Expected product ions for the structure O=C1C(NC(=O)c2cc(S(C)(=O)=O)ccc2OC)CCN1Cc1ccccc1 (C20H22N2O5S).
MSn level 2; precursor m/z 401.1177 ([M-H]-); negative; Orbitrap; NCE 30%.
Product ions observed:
mass,Abundance
78.9854,18
118.0657,11
155.0166,100
186.0555,4
215.0817,13
369.0914,4
